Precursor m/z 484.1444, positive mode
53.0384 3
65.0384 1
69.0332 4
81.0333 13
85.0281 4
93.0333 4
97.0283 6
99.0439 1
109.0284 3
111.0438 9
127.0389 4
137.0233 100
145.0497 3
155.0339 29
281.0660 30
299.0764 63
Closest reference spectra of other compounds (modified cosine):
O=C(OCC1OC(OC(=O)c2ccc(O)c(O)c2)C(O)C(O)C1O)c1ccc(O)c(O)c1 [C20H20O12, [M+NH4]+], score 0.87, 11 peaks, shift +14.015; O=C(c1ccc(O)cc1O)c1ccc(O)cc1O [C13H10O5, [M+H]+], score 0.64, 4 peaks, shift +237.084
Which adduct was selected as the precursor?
[M+NH4]+
Which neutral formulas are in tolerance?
C21H22O12 (-1.2 ppm), C13H20ClF5N8OS (+3.5 ppm), C11H16F6N10O2S (+5.0 ppm); 201 CHNOPSFCl formulas within 5 ppm
Molecular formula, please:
C21H22O12
Q: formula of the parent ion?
C21H26NO12+
Annotate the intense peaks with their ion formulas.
299.0764 C13H15O8+, 281.0660 C13H13O7+, 137.0233 C7H5O3+
Structural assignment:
COc1cc(C(=O)O)ccc1OC1OC(COC(=O)c2ccc(O)c(O)c2)C(O)C(O)C1O
Instrument:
Orbitrap ID-X
Energy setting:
NCE 15/20/60 merged
